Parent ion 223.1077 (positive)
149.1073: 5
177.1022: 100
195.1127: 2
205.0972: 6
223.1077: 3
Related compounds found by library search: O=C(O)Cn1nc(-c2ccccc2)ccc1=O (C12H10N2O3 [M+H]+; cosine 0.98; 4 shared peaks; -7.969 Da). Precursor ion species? [M+H]+. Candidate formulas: C11H14N2O3 (-0.1 ppm), C9H16F2N2S (+0.9 ppm), C6H15ClN6O (+3.8 ppm). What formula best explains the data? C11H14N2O3. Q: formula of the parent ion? C11H15N2O3+. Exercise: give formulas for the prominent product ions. 205.0972 C11H13N2O2+; 177.1022 C10H13N2O+; 149.1073 C9H13N2+. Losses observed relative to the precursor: H2O (water) to 205.0972, CH2O2 (formic acid (or H2O + CO)) to 177.1022. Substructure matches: carboxylic acid. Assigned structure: O=C(O)Cn1nc2c(cc1=O)CCCCC2. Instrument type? Orbitrap ID-X. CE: NCE 30.
